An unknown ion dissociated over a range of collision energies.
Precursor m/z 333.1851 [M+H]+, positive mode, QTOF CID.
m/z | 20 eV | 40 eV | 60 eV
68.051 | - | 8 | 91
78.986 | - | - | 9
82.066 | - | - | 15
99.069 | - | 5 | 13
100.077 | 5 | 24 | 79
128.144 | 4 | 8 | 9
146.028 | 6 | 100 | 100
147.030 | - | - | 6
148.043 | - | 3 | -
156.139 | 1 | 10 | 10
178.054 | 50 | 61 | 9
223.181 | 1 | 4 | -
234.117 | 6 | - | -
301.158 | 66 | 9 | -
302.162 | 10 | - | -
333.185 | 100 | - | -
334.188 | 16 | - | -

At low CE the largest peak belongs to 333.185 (C15H29N2O4S+); by high CE, 146.028 (C5H8NO2S+) is largest.
Formula	C15H28N2O4S
Smiles	CCCC1CCCCN1C(=O)C1CC(OC)CN1S(C)(=O)=O
